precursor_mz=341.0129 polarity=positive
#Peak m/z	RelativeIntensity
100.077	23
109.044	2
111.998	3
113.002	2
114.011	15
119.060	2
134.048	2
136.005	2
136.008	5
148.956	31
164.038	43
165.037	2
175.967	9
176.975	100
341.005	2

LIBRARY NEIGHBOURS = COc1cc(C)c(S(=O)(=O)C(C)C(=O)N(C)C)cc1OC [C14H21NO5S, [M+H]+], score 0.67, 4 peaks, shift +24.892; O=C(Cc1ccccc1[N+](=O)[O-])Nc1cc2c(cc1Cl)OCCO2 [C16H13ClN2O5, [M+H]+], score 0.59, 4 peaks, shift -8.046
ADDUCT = [M+H]+
FORMULA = C11H14Cl2N2O4S
PRECURSOR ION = C11H15Cl2N2O4S+
RDBE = 5
SMILES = O=S(=O)(Nc1cc(O)c(Cl)cc1Cl)N1CCCOCC1
INSTRUMENT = Bruker timsTOF Pro 2
COLLISION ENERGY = 20/40/60 eV combined
CCS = 166.9
